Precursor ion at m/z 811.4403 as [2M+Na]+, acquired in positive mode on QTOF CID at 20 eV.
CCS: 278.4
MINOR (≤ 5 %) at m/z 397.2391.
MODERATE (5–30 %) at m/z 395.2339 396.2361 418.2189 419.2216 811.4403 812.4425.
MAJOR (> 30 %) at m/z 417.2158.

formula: C24H30N2O3
fragments: 417.2158 C24H30N2NaO3+
